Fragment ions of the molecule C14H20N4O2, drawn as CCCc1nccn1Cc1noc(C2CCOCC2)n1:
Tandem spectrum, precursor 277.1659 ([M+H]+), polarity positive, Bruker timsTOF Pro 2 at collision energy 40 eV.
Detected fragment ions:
108.062	111
109.077	245	C6H9N2+
111.093	146	C6H11N2+
123.093	140	C7H11N2+
150.103	949
163.062	155	C7H7N4O+
166.099	438
277.167	999	C14H21N4O2+
